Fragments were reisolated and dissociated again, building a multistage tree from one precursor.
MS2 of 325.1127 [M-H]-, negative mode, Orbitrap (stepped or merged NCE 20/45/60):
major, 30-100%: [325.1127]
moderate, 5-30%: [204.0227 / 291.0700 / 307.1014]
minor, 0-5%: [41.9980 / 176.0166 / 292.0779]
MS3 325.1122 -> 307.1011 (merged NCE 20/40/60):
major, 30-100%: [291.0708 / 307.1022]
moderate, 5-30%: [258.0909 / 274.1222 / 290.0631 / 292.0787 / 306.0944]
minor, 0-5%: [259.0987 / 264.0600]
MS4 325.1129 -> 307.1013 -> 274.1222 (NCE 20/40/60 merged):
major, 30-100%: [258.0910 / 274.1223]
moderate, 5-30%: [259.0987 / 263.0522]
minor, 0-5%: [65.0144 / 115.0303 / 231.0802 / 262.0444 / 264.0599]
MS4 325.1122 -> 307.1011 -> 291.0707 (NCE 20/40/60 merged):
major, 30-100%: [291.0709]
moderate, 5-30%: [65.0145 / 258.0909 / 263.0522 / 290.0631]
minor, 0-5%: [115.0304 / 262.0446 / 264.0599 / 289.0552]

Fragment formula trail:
C17H17N4OS- -(H2O)-> C17H15N4S- -(HS)-> C17H14N4-
C17H17N4OS- -(H2O)-> C17H15N4S- -(CH4)-> C16H11N4S-
Assigned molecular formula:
C17H18N4OS
Compound:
3-(DIMETHYLAMINO)-N-[2-METHYL-5-(1H-PYRAZOL-5-YL)THIOPHEN-3-YL]BENZAMIDE
Tentative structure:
Cc1sc(-c2ccn[nH]2)cc1NC(=O)c1cccc(N(C)C)c1
